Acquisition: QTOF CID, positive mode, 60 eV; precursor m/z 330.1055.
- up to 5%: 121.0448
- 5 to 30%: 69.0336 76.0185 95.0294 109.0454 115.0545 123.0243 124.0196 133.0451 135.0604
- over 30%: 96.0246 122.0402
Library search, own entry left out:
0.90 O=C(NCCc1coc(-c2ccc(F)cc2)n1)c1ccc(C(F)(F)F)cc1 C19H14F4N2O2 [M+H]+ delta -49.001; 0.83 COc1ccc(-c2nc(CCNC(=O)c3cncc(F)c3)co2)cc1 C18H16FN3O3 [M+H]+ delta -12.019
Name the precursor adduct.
[M+H]+
What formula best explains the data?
C17H13F2N3O2
The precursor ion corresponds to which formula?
C17H14F2N3O2+
For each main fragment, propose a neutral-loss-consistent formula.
124.0196 C6H3FNO+, 96.0246 C5H3FN+, 95.0294 C6H4F+, 76.0185 C5H2N+
Which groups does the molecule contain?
amide, benzene ring, pyridine, aryl fluoride
SMILES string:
N(CCc1coc(-c2ccc(F)cc2)n1)C(=O)c1cncc(F)c1
State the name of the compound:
5-fluoro-N-{2-[2-(4-fluorophenyl)-1,3-oxazol-4-yl]ethyl}pyridine-3-carboxamide
